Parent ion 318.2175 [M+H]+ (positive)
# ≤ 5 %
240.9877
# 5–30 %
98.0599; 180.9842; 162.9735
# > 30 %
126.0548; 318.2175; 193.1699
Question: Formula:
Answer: C18H27N3O2
Question: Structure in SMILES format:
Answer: O=C1CCCN1CC(=O)N1N=C2CCCCC2C12CCCCC2
Question: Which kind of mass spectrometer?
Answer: Orbitrap ID-X
Question: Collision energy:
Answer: 20% (normalized)
